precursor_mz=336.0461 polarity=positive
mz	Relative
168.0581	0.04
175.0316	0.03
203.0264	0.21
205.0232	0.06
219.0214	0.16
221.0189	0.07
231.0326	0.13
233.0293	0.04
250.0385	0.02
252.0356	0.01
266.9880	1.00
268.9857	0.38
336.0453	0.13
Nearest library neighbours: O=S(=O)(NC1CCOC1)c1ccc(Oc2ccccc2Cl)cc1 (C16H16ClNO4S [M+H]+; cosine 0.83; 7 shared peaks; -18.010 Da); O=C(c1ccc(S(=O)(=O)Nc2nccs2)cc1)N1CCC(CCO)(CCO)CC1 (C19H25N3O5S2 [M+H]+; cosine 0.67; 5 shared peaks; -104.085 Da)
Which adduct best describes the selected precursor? [M+H-H2O]+
Anyone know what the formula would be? C16H16ClNO4S
Which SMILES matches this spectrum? O=S(=O)(NC1(CO)CC1)c1ccc(Oc2ccccc2)c(Cl)c1
Instrument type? Bruker timsTOF Pro 2
CE: 20 eV
Collision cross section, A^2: 181.1
